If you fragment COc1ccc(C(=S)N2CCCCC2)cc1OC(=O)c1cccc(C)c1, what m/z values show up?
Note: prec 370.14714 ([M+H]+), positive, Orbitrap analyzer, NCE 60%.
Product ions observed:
moz = [69.06946, 91.05377, 109.06431, 119.04863, 167.01585, 285.05762]
i = [0.02, 0.28, 0.10, 1.00, 0.04, 0.02]
ion = ["C5H9+", "C7H7+", "C7H9O+", "C8H7O+", "C8H7O2S+", "C16H13O3S+"]
